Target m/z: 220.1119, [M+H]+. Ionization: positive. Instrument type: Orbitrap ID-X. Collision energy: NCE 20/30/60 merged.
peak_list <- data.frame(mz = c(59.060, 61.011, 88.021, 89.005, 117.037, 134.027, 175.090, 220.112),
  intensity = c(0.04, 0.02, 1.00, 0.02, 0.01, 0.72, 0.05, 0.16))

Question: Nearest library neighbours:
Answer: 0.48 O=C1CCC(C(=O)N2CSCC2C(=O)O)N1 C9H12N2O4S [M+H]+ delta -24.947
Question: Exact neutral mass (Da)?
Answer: 219.1041
Question: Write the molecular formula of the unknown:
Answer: C8H17N3O2S
Question: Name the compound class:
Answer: Organic acids and derivatives > Carboxylic acids and derivatives
Question: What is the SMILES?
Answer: CC(N)=NCCSCCC(N)C(=O)O
Question: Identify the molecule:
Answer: (2S)-2-amino-4-[2-(ethanimidoylamino)ethylsulfanyl]butanoic acid
